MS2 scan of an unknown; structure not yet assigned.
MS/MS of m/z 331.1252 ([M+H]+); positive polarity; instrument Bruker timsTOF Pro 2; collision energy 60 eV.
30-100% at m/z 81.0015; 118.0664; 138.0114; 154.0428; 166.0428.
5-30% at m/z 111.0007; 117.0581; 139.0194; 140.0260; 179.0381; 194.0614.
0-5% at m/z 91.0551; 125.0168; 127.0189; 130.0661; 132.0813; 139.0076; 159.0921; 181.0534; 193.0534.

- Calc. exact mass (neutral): 330.1169
- Looking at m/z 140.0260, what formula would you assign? C7H7ClN+
- State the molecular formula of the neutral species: C15H23ClN2O2S
- Annotated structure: CC(CN1CCN(c2ccc(Cl)cc2)CC1)CS(C)(=O)=O
- Which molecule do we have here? 1-(4-chlorophenyl)-4-(3-methanesulfonyl-2-methylpropyl)piperazine
